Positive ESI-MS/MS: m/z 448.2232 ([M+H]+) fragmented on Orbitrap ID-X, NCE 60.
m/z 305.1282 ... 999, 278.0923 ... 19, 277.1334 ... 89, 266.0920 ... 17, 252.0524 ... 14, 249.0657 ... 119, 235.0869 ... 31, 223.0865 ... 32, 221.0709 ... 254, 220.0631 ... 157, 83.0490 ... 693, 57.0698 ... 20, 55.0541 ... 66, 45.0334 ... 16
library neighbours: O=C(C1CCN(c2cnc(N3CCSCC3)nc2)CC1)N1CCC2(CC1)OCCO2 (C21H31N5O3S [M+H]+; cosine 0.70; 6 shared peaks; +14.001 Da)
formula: C26H29N3O4
class: Organoheterocyclic compounds / Piperidines
groups: amide; benzene ring; piperidine
smiles: CC(C)Cn1c(=O)c(-c2ccc(C(=O)N3CCC4(CC3)OCCO4)cc2)nc2ccccc21
name: 3-(4-{1,4-DIOXA-8-AZASPIRO[4.5]DECANE-8-CARBONYL}PHENYL)-1-(2-METHYLPROPYL)-1,2-DIHYDROQUINOXALIN-2-ONE
